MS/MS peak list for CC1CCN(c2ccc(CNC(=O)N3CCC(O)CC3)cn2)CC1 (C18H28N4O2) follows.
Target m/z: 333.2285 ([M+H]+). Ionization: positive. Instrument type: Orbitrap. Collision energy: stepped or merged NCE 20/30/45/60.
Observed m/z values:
LARGE (above 30% of base peak) | 162.066; 232.145
MEDIUM (5-30%) | 78.034; 177.139; 179.057; 189.139; 230.129; 333.228
SMALL (below 5%) | 55.054; 188.082; 192.077
